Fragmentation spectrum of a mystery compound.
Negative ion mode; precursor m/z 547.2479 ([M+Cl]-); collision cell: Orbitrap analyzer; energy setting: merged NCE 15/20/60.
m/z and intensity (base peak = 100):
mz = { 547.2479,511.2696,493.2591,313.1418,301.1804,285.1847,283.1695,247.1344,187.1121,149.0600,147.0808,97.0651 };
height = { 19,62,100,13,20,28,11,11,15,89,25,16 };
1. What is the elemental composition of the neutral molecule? C30H40O7
2. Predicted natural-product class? Terpenoids / Triterpenoids / Lanostane, Tirucallane and Euphane triterpenoids
3. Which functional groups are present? carboxylic acid; ketone; alcohol; steroid-type tetracycle
4. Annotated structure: CC(=CC(=O)CC(C)C(=O)O)C1CC(=O)C2(C)C3=C(C(=O)CC12C)C1(C)CCC(=O)C(C)(C)C1CC3O
5. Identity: Ganoderenic Acid D
6. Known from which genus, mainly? Ganoderma
